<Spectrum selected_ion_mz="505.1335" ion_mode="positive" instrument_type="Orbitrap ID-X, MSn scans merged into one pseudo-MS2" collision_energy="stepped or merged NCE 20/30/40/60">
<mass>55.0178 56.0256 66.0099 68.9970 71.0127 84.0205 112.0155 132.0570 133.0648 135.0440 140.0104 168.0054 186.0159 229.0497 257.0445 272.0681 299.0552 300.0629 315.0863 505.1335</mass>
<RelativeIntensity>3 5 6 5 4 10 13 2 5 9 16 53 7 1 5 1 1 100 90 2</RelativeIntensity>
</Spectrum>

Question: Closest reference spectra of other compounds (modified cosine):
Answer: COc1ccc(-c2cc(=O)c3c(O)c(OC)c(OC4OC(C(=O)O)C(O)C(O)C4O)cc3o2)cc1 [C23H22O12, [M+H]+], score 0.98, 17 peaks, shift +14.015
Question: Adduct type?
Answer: [M+H]+
Question: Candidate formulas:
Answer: C17H33Cl2F3N2O3S2 (+0.1 ppm), C29H17F5N2O (+0.2 ppm), C24H24O12 (-1.1 ppm), C15H26FN4O12P (-1.3 ppm); 264 CHNOPSFCl formulas within 5 ppm
Question: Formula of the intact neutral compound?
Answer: C24H24O12
Question: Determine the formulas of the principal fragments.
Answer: 315.0863 C17H15O6+; 300.0629 C16H12O6+; 140.0104 C6H4O4+; 112.0155 C5H4O3+; 84.0205 C4H4O2+
Question: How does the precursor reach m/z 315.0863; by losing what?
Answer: C7H10O6
Question: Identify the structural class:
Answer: Phenylpropanoids and polyketides > Flavonoids
Question: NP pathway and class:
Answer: Shikimates and Phenylpropanoids / Flavonoids
Question: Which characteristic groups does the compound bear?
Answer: ester, phenol, alcohol, methoxy, glycoside, benzene ring
Question: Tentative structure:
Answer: COC(=O)C1OC(Oc2cc3oc(-c4ccc(OC)cc4)cc(=O)c3c(O)c2OC)C(O)C(O)C1O
Question: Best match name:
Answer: Comanthosid A
